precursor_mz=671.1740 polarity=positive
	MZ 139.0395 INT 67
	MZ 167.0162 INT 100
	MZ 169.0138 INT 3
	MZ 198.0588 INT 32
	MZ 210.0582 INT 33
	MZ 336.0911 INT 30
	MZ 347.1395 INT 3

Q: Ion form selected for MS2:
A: [2M+H]+
Q: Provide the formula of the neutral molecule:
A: C16H17NO5S
Q: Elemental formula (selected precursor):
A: C32H35N2O10S2+
Q: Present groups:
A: carboxylic acid, amide, furan, thiophene
Q: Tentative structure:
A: Cc1oc(CN(C)C(=O)c2cc3c(s2)CCOC3)cc1C(=O)O
Q: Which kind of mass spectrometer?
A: Bruker timsTOF Pro 2
Q: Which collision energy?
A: 40 eV
Q: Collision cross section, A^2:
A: 244.2
